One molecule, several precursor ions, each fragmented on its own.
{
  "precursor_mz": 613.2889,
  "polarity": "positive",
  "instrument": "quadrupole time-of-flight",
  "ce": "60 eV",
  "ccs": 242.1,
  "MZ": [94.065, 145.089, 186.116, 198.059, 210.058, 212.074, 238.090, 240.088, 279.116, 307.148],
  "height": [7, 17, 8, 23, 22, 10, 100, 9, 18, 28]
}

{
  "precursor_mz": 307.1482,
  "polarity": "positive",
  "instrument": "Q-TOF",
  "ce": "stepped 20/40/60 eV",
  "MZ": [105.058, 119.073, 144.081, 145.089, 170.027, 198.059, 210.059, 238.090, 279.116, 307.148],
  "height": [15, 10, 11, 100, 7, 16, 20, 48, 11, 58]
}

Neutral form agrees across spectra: 306.1408 from 613.2889 as [2M+H]+, 306.1409 from 307.1482 as [M+H]+.
1. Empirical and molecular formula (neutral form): C16H22N2O2S
2. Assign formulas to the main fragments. from the [2M+H]+ precursor, 307.148 C16H23N2O2S+, 279.116 C14H19N2O2S+, 238.090 C12H16NO2S+, 210.058 C10H12NO2S+, 198.059 C9H12NO2S+
3. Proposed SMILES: CCS(=O)(=O)c1ccc(N2CCC(N3CC=CC3)C2)cc1
4. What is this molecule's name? 1-{1-[4-(ethanesulfonyl)phenyl]pyrrolidin-3-yl}-2,5-dihydro-1H-pyrrole
